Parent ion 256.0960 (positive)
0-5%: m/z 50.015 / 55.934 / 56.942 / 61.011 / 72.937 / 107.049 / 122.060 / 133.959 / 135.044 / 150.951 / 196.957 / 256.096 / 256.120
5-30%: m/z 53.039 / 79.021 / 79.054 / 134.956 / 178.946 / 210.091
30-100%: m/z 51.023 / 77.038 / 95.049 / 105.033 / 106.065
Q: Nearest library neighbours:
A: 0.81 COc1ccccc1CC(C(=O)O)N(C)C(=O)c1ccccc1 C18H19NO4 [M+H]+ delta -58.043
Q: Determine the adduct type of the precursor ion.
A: [M+H]+
Q: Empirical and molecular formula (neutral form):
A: C15H13NO3
Q: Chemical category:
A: Benzoic acids and derivatives
Q: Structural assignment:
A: c1ccccc1C(=O)NC(C(=O)O)c1ccccc1
Q: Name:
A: 2-Benzamido-2-phenylacetic acid
Q: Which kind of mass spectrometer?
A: Orbitrap ID-X, MSn scans merged into one pseudo-MS2
Q: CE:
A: stepped or merged NCE 15/20/40/60
